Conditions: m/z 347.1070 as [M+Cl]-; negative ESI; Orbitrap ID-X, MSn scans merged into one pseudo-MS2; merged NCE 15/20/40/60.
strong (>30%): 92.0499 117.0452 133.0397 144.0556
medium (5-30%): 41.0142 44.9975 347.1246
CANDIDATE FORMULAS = C16H21FO5 (+1.0 ppm), C10H14F2N10 (+1.6 ppm), C17H17FN4O (-3.3 ppm), C9H19ClF2N8 (-4.3 ppm), C19H20O4 (+4.6 ppm); 19 CHNOPSFCl formulas within 5 ppm
FORMULA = C17H17FN4O
FRAGMENTS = 144.0556 C8H6N3-
SMILES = Fc1ccc(OCCNc2nccn3nc(C4CC4)cc23)cc1
